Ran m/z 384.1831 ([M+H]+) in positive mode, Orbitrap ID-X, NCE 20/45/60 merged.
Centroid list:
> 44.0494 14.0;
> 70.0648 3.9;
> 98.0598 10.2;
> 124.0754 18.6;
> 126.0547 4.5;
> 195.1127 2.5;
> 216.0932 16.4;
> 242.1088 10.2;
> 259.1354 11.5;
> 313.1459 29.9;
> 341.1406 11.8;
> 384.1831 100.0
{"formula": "C20H22FN5O2", "smiles": "CN1CC(C(=O)N2CCN(c3ncnc(-c4ccccc4)c3F)CC2)CC1=O"}
